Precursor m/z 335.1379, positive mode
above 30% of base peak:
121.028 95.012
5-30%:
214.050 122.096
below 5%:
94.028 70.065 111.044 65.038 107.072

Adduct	[M+H]+
Formula	C20H18N2O3
Fragments	214.050 C12H8NO3+; 122.096 C8H12N+; 95.012 C5H3O2+; 94.028 C5H4NO+
Smiles	Cc1cc(C)cc(NC(=O)c2ccc(NC(=O)c3ccco3)cc2)c1
Instrument	Orbitrap ID-X
Collision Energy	NCE 60
